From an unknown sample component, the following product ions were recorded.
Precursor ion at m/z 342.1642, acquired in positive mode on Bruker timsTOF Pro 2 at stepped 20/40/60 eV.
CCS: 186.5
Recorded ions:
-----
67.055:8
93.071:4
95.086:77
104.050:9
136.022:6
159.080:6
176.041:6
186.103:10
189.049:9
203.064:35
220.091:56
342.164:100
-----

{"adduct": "[M+H]+", "formula": "C19H23N3OS", "groups": "amide; pyridine; thiazole", "name": "N-{3-[4-(pyridin-4-yl)-1,3-thiazol-2-yl]propyl}bicyclo[2.2.1]heptane-2-carboxamide", "smiles": "O=C(NCCCc1nc(-c2ccncc2)cs1)C1CC2CCC1C2"}
